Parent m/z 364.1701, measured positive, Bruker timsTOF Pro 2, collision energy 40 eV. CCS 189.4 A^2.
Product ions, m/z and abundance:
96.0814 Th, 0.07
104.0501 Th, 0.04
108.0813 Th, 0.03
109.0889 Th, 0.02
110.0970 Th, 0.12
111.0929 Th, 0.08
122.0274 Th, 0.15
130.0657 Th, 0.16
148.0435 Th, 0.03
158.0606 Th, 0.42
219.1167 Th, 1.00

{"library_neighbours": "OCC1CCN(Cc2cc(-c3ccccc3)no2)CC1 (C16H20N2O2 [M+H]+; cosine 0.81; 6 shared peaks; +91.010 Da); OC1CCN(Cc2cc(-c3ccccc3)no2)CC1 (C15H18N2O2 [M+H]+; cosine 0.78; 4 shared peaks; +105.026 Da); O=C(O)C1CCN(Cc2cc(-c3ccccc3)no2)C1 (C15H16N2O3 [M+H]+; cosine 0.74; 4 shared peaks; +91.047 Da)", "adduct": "[M+H]+", "candidate_formulas": "C18H25N3O3S (+3.2 ppm), C10H21F4N7O3 (-3.8 ppm), C15H29N3O3S2 (-6.1 ppm), C20H26ClNO3 (+7.4 ppm); 63 CHNOPSFCl formulas within 10 ppm", "formula": "C18H25N3O3S", "smiles": "CN(CC1CCCN(Cc2cc(-c3ccccc3)no2)C1)S(C)(=O)=O"}
